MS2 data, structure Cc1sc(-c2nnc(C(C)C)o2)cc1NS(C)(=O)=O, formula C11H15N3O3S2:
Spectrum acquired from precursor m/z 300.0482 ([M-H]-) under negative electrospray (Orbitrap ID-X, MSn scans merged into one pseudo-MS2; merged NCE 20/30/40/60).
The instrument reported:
[150.0130, 100][C6H4N3S-] [107.9914, 18][C5H2NS-] [300.0470, 17][C11H14N3O3S2-] [65.0144, 15][C3HN2-] [74.0036, 13] [228.9978, 13] [78.9853, 9][CH3O2S-] [123.0022, 8] [92.0254, 6] [41.0143, 6][CHN2-] [111.0563, 5][C5H7N2O-] [116.0254, 5] [89.0145, 4] [63.9619, 4][O2S-] [56.9803, 3] [90.0097, 3] [83.9913, 3].
